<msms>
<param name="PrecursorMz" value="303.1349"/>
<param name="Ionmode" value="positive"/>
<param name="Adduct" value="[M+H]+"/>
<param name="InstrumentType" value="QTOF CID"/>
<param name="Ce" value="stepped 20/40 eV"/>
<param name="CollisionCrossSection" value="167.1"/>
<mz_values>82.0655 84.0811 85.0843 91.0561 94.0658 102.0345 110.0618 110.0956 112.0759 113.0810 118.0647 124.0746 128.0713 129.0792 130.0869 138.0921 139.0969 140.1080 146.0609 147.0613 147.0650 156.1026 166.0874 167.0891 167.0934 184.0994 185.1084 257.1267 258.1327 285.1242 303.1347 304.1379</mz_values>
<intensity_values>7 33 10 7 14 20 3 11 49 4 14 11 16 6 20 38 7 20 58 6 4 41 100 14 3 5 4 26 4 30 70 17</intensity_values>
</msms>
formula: C16H18N2O4
smiles: CC(Oc1cccc(C#N)c1)C(=O)N1CCCC(C(=O)O)C1
